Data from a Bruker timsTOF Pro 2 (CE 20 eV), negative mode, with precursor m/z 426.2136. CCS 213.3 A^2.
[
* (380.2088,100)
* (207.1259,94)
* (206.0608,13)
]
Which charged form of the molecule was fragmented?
[M+HCOO]-
Possible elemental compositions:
C16H27F4N5O (+0.6 ppm), C21H27N5O2 (-2.8 ppm), C16H30F3N5S (-5.3 ppm); 33 CHNOPSFCl formulas within 10 ppm
Give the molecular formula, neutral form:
C21H27N5O2
What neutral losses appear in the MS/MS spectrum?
CH2O2 (formic acid from the adduct) to 380.2088
Which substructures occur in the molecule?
methoxy, urea, benzene ring, piperidine, pyrimidine
Q: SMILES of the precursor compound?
COc1ccnc(NC2CCN(C(=O)NC(c3ccccc3)C3CC3)CC2)n1
